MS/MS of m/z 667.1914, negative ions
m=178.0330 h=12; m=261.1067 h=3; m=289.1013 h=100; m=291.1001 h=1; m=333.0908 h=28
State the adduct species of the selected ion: [2M-H]-. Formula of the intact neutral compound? C16H18N2O4S. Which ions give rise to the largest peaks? 178.0330 C9H8NOS-. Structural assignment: CC1Sc2ccc(C(=O)N3CCCC(C(=O)O)C3)cc2NC1=O. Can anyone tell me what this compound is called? 1-(2-methyl-3-oxo-3,4-dihydro-2H-1,4-benzothiazine-6-carbonyl)piperidine-3-carboxylic acid. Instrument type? Bruker timsTOF Pro 2. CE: 60 eV. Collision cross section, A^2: 240.9.
